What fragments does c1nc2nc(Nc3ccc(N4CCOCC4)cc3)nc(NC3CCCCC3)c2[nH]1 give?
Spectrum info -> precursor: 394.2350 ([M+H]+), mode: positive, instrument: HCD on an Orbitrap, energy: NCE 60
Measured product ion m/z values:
55.054, 16 C4H7+; 105.057, 17 C7H7N+; 109.051, 15; 117.057, 10 C8H7N+; 162.092, 15 C10H12NO+
163.099, 100 C10H13NO+; 177.103, 12 C10H13N2O+; 178.110, 10 C10H14N2O+; 225.089, 18 C11H9N6+; 266.115, 10 C13H12N7+
295.131, 15 C15H15N6O+; 312.157, 85 C15H18N7O+
